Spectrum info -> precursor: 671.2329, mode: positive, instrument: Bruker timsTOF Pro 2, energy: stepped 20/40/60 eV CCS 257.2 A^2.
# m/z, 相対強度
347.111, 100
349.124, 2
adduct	[2M+Na]+
neutral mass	324.1222
formula	C17H16N4O3
fragments	347.111 C17H16N4NaO3+
